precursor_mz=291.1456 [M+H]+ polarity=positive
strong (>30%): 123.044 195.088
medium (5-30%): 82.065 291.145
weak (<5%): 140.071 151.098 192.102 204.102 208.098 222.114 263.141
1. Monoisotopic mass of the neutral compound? 290.1379
2. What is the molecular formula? C14H18N4O3
3. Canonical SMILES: Cc1cc(C)c(C(=O)N2CCC(O)(Cn3ccnn3)C2)o1
4. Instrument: Bruker timsTOF Pro 2
5. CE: 20 eV
6. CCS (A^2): 163.2
